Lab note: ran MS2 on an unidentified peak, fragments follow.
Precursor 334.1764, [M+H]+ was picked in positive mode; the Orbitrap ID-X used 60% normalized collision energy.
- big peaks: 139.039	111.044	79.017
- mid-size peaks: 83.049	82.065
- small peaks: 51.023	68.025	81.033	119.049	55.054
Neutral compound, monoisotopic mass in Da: 333.1689. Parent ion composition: C17H24N3O4+. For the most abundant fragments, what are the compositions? 139.039 C7H7O3+, 111.044 C6H7O2+, 79.017 C5H3O+. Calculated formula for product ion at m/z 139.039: C7H7O3+. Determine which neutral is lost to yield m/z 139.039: C10H17N3O. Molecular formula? C17H23N3O4. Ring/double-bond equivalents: 8. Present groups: ester, methoxy, tertiary amine, piperidine, furan. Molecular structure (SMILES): COC(=O)c1ccc(CN2CCC(c3nnc(C(C)C)o3)CC2)o1.
